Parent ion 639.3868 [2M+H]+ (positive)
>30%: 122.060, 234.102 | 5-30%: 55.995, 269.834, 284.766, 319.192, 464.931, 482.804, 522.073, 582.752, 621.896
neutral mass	319.1896
formula	C17H25N3O3
precursor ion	C34H51N6O6+
fragments	122.060 C7H8NO+
smiles	COc1cc(C)cnc1C(=O)N1CCN(CC(C)C)C(=O)C1C
instrument	Bruker timsTOF Pro 2
collision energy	60 eV
ccs	244.0
